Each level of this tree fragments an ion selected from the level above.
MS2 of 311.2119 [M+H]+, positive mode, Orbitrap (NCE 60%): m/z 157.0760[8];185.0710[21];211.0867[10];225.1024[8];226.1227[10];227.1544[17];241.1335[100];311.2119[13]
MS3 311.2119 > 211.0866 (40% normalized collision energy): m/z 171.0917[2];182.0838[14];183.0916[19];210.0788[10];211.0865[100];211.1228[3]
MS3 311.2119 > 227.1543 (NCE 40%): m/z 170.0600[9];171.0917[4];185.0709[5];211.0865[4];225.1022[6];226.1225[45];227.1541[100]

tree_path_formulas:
C20H27N2O+ -(C7H16)-> C13H11N2O+
C20H27N2O+ -(C5H8O)-> C15H19N2+
Top-ranked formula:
C20H26N2O
Chemical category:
Quinolines and derivatives / Benzoquinolines
Any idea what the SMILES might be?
CCCCCNc1c2c(nc3ccccc13)CC(C)(C)CC2=O
